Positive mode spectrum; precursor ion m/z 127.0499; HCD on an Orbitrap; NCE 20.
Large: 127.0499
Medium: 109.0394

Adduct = [M+H]+
Neutral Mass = 126.0429
Formula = C5H6N2O2
Neutral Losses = H2O (water) to 109.0394
Smiles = Cn1cnc(C(=O)O)c1
Name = 1-Methyl-1H-imidazole-4-carboxylic acid
